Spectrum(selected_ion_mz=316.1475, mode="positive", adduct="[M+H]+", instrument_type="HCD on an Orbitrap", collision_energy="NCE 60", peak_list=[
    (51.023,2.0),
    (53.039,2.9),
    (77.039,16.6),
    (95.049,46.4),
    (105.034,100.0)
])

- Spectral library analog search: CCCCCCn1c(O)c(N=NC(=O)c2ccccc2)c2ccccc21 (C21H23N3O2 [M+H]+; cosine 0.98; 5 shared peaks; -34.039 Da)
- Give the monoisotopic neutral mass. 315.1405
- Molecular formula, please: C17H21N3OS
- MS2 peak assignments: 105.034 C7H5O+, 77.039 C6H5+
- Marker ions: 105.034 = benzoyl; 77.039 = phenyl
- Enter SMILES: CC(C)c1cnc(N2CCN(C(=O)c3ccccc3)CC2)s1
